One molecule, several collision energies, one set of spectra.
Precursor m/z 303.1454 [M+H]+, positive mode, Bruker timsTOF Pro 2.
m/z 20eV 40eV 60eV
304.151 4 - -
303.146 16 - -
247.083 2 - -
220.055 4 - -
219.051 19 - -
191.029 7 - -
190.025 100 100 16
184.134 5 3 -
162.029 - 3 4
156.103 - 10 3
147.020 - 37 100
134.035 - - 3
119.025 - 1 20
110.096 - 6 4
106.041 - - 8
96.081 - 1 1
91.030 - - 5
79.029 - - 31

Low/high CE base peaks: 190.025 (C8H4N3O3+) / 147.020 (C7H3N2O2+).
Q: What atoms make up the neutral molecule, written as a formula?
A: C15H18N4O3
Q: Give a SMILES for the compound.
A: CC1(C)CN(C(=O)c2cnc3[nH]c(=O)[nH]c(=O)c3c2)C1(C)C
